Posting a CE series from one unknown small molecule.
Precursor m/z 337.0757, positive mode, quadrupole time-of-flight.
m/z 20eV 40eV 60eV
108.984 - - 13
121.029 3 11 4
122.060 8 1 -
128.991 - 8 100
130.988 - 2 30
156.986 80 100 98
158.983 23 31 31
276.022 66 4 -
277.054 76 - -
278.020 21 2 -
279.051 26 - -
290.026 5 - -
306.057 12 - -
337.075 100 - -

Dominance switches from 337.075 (C16H15ClFN2O3+) to 128.991 (C6H3ClF+) across the collision energy range.
Q: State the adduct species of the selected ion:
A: [M+H]+
Q: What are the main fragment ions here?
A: 306.057 C15H12ClFN2O2+, 277.054 C14H11ClFN2O+, 276.022 C14H8ClFNO2+, 156.986 C7H3ClFO+, 128.991 C6H3ClF+, 108.984 C6H2Cl+
Q: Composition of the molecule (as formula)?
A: C16H14ClFN2O3
Q: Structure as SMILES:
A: c1cc(C(=O)N(C)OC)ccc1NC(=O)c1cc(Cl)ccc1F
